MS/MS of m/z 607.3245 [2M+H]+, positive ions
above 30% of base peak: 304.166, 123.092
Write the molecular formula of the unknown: C16H21N3O3. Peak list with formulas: 304.166 C16H22N3O3+; 123.092 C7H11N2+. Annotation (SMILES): Cc1n[nH]c(C)c1CCOC(=O)c1noc2c1CCCCC2. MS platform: Bruker timsTOF Pro 2. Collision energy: 20/40/60 eV combined. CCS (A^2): 241.2.
